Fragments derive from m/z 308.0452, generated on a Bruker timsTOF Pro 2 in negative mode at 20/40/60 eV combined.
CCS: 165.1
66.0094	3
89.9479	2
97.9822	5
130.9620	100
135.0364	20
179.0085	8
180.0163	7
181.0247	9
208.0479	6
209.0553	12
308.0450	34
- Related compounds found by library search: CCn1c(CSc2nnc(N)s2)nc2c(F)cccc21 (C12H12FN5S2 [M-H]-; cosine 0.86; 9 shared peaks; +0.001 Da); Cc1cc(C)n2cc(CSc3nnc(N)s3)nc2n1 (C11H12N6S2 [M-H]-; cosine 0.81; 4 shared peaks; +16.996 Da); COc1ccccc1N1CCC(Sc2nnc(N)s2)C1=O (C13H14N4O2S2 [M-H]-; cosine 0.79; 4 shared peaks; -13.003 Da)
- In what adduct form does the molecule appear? [M-H]-
- Neutral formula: C12H12FN5S2
- Assign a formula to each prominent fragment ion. 209.0553 C10H10FN2S-; 181.0247 C8H6FN2S-; 179.0085 C8H4FN2S-; 135.0364 C7H4FN2-; 130.9620 C2HN3S2-
- Can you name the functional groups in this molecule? thioether, benzene ring, imidazole, aryl fluoride
- Translate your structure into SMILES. CCn1c(CSc2nnc(N)s2)nc2cc(F)ccc21
